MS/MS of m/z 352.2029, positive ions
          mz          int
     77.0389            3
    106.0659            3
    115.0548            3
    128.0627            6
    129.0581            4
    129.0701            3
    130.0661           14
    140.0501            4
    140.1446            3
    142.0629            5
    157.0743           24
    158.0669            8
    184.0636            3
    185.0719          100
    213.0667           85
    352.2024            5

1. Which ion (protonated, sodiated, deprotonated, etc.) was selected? [M+H]+
2. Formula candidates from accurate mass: C14H25N9S (+0.7 ppm), C21H25N3O2 (+2.7 ppm), C14H22FN9O (+7.1 ppm), C18H26F5N (-8.3 ppm), C14H30FN5S2 (+8.4 ppm); 31 CHNOPSFCl formulas within 10 ppm
3. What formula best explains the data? C21H25N3O2
4. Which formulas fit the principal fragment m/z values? 213.0667 C12H9N2O2+, 185.0719 C11H9N2O+, 140.1446 C9H18N+
5. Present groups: amide; benzene ring
6. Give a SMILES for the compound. O=C(Cn1nc(-c2ccccc2)ccc1=O)NCCC1CC2CCC1C2
7. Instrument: Bruker timsTOF Pro 2
8. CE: stepped 20/40/60 eV
9. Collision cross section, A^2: 192.8
